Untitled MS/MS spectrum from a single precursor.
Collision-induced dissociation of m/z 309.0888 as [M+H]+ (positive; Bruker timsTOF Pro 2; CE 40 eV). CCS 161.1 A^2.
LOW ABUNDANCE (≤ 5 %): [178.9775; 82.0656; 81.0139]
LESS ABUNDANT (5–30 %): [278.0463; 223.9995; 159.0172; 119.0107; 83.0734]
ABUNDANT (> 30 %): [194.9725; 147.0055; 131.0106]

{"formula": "C12H15F3N2O2S", "smiles": "CNC1CCN(S(=O)(=O)c2cc(F)c(F)cc2F)CC1", "name": "N-methyl-1-(2,4,5-trifluorobenzenesulfonyl)piperidin-4-amine"}
